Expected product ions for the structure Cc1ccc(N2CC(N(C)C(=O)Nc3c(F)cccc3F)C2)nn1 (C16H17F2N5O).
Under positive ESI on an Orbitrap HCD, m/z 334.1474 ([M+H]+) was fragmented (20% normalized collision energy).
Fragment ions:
strong (>30%): 148.0868 179.1291 334.1472
medium (5-30%): 225.0835
weak (<5%): 168.0620
